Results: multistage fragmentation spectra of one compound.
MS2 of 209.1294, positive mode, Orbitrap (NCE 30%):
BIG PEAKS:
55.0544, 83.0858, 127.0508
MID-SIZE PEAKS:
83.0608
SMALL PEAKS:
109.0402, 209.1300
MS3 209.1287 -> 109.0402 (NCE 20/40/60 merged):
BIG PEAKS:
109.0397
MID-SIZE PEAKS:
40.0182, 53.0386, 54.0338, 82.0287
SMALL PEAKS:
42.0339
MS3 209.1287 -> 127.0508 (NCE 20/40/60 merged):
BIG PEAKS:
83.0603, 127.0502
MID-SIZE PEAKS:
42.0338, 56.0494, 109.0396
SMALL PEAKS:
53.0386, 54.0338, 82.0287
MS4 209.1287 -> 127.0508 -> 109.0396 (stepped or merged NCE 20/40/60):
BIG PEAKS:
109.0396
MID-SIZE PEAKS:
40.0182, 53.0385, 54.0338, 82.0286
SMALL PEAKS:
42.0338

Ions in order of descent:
C11H17N2O2+ -(C6H12O)-> C5H5N2O+
C11H17N2O2+ -(C6H10)-> C5H7N2O2+ -(H2O)-> C5H5N2O+
Adduct	[M+H]+
Formula	C11H16N2O2
Name	1-cyclohexyl-5-methyl-1H-pyrazole-4-carboxylic acid
Smiles	Cc1c(C(=O)O)cnn1C1CCCCC1
